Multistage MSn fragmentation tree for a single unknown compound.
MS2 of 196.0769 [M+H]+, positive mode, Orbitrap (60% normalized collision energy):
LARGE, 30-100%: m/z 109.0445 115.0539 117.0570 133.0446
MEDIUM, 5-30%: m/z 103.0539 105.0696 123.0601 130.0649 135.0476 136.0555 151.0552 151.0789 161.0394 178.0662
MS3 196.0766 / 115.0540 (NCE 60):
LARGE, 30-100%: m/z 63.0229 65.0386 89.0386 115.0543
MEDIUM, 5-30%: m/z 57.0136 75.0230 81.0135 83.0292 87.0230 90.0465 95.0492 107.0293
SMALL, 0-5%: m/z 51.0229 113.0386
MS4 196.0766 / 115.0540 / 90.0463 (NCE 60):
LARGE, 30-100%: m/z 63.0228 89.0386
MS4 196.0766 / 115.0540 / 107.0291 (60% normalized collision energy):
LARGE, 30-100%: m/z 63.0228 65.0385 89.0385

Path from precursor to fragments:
C10H11FNO2+, minus CH4FNO2 gives C9H7+, minus C2H gives C7H6+
State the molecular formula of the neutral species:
C10H10FNO2
Annotated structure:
O=C(O)c1cc(F)cc2c1CNCC2
